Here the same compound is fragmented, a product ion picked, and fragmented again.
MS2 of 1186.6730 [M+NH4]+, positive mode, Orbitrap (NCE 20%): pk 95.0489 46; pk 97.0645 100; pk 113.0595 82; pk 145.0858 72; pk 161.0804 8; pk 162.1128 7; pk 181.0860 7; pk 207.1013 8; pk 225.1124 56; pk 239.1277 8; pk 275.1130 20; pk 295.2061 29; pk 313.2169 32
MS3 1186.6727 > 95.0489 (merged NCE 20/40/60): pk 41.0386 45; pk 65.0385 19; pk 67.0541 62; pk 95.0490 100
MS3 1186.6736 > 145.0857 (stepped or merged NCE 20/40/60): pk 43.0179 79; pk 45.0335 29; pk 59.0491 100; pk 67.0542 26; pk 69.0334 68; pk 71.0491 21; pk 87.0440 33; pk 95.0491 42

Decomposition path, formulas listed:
C60H100NO22+ -(C54H93NO21)-> C6H7O+
FORMULA: C60H96O22
NP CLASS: Terpenoids > Steroids
NAME: Hoodigoside I
SMILES: CC=C(C)C(=O)OC1CC2C(CC=C3CC(OC4CC(OC)C(OC5CC(OC)C(OC6CC(OC)C(OC7CC(OC)C(OC8OC(CO)C(O)C(O)C8O)C(C)O7)C(C)O6)C(C)O5)C(C)O4)CCC32C)C2(O)CCC(C(C)=O)C12C
REPORTED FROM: Hoodia gordonii
